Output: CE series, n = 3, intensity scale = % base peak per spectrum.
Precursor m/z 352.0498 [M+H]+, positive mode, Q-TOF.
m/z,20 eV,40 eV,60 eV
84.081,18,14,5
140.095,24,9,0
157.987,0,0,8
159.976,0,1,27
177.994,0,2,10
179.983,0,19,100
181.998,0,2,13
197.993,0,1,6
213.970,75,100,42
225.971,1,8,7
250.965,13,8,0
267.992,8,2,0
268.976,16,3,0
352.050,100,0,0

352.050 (C13H14ClF3N3OS+) dominates at low energy and 179.983 (C6H2ClF3N+) at high energy.
1. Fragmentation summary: 213.970 C6H4ClF3NS+; 181.998 C6H4ClF3N+; 179.983 C6H2ClF3N+; 177.994 C6H3F3NS+; 159.976 C6HClF2N+; 140.095 C7H12N2O+
2. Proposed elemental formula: C13H13ClF3N3OS
3. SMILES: CC(C)(C)c1nc(CSc2ncc(C(F)(F)F)cc2Cl)no1
4. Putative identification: 2-{[(5-tert-butyl-1,2,4-oxadiazol-3-yl)methyl]sulfanyl}-3-chloro-5-(trifluoromethyl)pyridine
